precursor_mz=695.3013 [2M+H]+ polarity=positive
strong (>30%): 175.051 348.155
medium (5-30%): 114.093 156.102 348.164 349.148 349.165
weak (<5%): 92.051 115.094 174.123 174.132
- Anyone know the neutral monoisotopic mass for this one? 347.1481
- Neutral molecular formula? C17H21N3O5
- Which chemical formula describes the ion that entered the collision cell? C34H43N6O10+
- Product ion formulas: 348.155 C17H22N3O5+; 175.051 C9H7N2O2+; 156.102 C8H14NO2+; 114.093 C6H12NO+; 92.051 C6H6N+
- Best-matching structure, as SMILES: c12cc(C(=O)N(CCC(=O)O)CC3CCCO3)ccc1[nH]c(=O)n2C
- Which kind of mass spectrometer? Bruker timsTOF Pro 2
- Collision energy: 40 eV
- Collision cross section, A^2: 253.9
